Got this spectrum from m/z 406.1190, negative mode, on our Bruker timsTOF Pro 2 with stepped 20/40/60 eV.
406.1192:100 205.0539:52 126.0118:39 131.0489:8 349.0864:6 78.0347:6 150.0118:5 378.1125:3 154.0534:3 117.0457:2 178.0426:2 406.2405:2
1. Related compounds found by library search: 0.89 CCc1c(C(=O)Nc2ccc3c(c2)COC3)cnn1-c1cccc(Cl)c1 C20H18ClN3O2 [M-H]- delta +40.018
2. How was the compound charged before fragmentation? [M-H]-
3. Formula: C20H18ClN7O
4. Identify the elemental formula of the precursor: C20H17ClN7O-
5. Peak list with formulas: 205.0539 C11H10ClN2-, 78.0347 C5H4N-
6. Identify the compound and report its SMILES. CCc1c(C(=O)Nc2cccc(-c3nnnn3C)c2)cnn1-c1cccc(Cl)c1
